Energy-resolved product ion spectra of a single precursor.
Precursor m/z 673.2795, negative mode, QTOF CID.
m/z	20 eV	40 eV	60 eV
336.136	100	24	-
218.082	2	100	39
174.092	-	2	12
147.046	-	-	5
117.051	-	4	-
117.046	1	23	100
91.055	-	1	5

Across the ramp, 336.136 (C19H18N3O3-) is the base peak at the low end and 117.046 (C7H5N2-) at the high end.
adduct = [2M-H]-
fragments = 336.136 C19H18N3O3-; 218.082 C12H12NO3-; 174.092 C11H12NO-; 117.046 C7H5N2-
formula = C19H19N3O3
smiles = O=C(O)C(Cc1ccccc1)NC(=O)CCn1cnc2ccccc21
name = (2R)-2-[3-(1H-1,3-benzodiazol-1-yl)propanamido]-3-phenylpropanoic acid
